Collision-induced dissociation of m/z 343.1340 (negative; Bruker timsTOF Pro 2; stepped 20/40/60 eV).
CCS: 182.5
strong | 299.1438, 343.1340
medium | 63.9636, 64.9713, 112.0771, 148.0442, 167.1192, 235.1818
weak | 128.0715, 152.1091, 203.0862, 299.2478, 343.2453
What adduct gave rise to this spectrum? [M-H]-
Uncharged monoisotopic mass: 344.1406
Formula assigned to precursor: C15H23N2O5S-
Major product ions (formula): 299.1438 C14H23N2O3S-; 148.0442 C5H10NO2S-; 112.0771 C6H10NO-
Any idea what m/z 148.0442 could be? C5H10NO2S-
Losses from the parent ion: CO2 (carbon dioxide) to 299.1438
Formula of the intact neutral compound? C15H24N2O5S
Double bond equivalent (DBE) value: 5
Anyone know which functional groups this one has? carboxylic acid, amide, sulfonamide, piperidine
Tentative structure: O=C(O)C1CCCN(S(=O)(=O)C2CN(C(=O)C3CCCC3)C2)C1
